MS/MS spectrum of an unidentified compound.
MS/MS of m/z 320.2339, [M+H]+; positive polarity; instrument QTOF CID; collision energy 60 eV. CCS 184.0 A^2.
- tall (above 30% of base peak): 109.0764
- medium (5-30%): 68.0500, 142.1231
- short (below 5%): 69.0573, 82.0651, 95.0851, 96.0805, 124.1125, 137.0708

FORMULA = C18H29N3O2
SMILES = Cc1nn(C(C)C)c(C)c1CC(=O)N1CC2(C)COCC2(C)C1
